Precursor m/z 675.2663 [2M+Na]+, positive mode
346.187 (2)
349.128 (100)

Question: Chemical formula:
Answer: C17H18N4O3
Question: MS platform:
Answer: Bruker timsTOF Pro 2
Question: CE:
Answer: 40 eV
Question: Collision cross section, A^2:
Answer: 247.8
